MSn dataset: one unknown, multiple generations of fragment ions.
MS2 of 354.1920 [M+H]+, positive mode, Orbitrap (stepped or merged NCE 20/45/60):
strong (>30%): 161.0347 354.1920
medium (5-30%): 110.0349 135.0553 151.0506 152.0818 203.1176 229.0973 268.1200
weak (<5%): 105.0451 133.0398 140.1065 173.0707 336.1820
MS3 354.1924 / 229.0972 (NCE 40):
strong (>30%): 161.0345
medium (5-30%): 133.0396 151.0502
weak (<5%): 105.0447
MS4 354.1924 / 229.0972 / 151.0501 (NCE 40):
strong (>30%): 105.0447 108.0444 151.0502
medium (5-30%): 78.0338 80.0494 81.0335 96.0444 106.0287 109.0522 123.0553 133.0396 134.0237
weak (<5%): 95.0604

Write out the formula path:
C19H24N5O2+, minus C6H11N3 gives C13H13N2O2+
formula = C19H23N5O2
smiles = CC(C)c1cc(NC(=O)c2ccc3c(c2)[nH]c(=O)n3C2CCCC2)n[nH]1
